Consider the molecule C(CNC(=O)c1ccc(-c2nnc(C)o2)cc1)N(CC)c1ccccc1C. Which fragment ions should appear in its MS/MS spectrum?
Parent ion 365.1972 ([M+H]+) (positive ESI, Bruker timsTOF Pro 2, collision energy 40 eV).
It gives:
90.0342 4 C6H4N+
118.0293 5 C7H4NO+
136.1122 2 C9H14N+
146.0243 58
159.0564 3 C9H7N2O+
187.0510 56 C10H7N2O2+
189.0657 7 C10H9N2O2+
230.0932 100 C12H12N3O2+
Ion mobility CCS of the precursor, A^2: 196.6
